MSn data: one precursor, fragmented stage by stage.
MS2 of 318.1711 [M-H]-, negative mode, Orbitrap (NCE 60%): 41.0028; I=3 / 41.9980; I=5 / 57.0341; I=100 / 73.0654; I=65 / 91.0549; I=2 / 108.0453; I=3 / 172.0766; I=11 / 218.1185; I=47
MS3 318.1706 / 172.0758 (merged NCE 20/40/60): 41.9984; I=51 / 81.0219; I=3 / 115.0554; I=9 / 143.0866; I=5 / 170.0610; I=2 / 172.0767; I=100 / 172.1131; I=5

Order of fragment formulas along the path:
C18H24NO4-, minus C7H14O3 gives C11H10NO-
Q: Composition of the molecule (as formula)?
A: C18H25NO4
Q: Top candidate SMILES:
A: CC(C)(C)OC(=O)N1CCC(Cc2ccccc2)(C(=O)O)CC1
